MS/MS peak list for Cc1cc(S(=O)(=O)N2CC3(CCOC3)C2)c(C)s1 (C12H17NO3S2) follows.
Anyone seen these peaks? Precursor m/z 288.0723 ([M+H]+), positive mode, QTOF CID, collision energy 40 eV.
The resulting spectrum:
abundant (30-100%): 111.0268,127.0218
less abundant (5-30%): 77.0395,78.0470,174.9885,67.0550,70.9958
low abundance (0-5%): 99.0268
CCS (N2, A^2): 163.1
